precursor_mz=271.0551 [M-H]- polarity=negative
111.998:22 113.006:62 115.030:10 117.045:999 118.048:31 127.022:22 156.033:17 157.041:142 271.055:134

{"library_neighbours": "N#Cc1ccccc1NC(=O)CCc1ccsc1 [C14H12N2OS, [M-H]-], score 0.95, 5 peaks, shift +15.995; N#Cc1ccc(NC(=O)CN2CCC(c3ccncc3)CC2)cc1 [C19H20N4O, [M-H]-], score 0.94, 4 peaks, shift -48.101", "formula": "C14H12N2O2S", "fragments": "157.041 C9H5N2O-, 117.045 C7H5N2-, 113.006 C5H5OS-", "rdbe": "10", "smiles": "Cc1occc1SCC(=O)Nc1ccc(C#N)cc1", "instrument": "Bruker timsTOF Pro 2", "collision_energy": "20/40/60 eV combined", "ccs": "162.5"}
